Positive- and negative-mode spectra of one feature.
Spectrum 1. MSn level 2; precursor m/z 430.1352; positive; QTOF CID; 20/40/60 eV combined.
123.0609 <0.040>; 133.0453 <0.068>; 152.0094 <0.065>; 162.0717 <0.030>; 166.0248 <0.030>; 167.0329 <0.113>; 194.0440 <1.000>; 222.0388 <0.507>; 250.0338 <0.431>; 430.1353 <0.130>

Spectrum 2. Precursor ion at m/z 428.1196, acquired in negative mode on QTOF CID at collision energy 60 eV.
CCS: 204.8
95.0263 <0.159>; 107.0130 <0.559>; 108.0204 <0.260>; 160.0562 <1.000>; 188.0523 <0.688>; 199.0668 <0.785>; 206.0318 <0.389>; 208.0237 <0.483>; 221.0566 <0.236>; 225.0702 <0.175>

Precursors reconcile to 429.1279 from 430.1352 as [M+H]+; 429.1269 from 428.1196 as [M-H]-.
{"formula": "C20H20FN5O3S", "fragments": "from the [M+H]+ precursor, 250.0338 C12H9FNO2S+; 222.0388 C11H9FNOS+; 194.0440 C10H9FNS+", "smiles": "Cc1sc(=O)n(CC(=O)Nc2cnn(CC(=O)NC3CC3)c2)c1-c1ccc(F)cc1"}
